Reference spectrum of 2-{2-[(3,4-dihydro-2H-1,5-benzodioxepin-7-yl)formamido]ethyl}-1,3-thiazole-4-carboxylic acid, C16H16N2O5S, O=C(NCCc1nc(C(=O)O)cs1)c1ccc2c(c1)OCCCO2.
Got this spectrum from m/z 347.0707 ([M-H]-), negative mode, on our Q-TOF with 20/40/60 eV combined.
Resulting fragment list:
Mass	Abundance
149.0612	43
192.0663	79
216.0659	647
262.0555	31
303.0811	999
347.0685	75
CCS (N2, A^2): 201.2
